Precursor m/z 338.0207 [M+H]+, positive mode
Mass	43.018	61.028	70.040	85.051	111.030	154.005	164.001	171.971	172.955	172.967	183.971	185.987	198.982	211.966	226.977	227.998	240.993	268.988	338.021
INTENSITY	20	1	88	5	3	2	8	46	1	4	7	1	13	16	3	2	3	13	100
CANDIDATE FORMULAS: C13H9Cl2N5O2 (+0.3 ppm), C8H14ClF2N3O3S2 (+0.3 ppm), C13H8ClF4NO3 (+1.6 ppm), C13H17Cl2NOS2 (+1.7 ppm), C11H10ClF6NS (+2.2 ppm); 50 CHNOPSFCl formulas within 5 ppm
FORMULA: C13H9Cl2N5O2
FRAGMENTS: 268.988 C11H7Cl2N2O2+; 211.966 C9H4Cl2NO+; 183.971 C8H4Cl2N+; 85.051 C2H5N4+; 70.040 C2H4N3+
RDBE: 11
SMILES: Cc1onc(-c2c(Cl)cccc2Cl)c1C(=O)Nn1cnnc1
INSTRUMENT: Orbitrap ID-X
COLLISION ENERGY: stepped or merged NCE 20/30/60
